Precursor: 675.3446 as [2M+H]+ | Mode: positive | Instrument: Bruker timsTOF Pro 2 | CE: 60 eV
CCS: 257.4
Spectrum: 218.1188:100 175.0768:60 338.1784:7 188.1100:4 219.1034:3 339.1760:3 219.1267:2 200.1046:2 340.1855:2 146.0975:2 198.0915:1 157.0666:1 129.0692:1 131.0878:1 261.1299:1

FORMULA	C21H23NO3
SMILES	O=C(c1cccc(C2CCOC2)c1)N1CCOCC1c1ccccc1
